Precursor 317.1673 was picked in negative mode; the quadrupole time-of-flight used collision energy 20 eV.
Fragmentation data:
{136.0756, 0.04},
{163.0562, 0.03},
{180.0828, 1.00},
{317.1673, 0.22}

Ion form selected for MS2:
[M-H]-
Predicted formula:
C18H23FN2O2
Best-matching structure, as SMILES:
Cc1noc(C)c1C(C)(C)NC(=O)CC(C)c1ccc(F)cc1
